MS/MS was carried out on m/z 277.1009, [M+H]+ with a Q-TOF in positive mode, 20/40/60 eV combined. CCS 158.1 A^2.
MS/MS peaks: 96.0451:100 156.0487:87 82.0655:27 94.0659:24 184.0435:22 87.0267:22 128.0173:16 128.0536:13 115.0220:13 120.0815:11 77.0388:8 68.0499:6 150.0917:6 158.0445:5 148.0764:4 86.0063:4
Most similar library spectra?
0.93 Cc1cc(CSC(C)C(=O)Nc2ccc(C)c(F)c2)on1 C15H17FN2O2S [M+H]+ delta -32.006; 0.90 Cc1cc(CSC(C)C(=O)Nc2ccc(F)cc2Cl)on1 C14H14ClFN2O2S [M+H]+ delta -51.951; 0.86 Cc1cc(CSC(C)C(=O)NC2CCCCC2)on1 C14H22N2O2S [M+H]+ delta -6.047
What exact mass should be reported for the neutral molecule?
276.0932
Which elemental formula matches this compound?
C14H16N2O2S
Deduce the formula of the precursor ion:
C14H17N2O2S+
Major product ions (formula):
184.0435 C8H10NO2S+; 156.0487 C7H10NOS+; 128.0536 C6H10NS+; 128.0173 C5H6NOS+; 120.0815 C8H10N+; 96.0451 C5H6NO+; 94.0659 C6H8N+; 87.0267 C4H7S+
Anything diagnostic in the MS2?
77.0388 = phenyl
RDB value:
8
Identify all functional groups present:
amide, thioether, benzene ring
Predicted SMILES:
Cc1cc(CSC(C)C(=O)Nc2ccccc2)on1
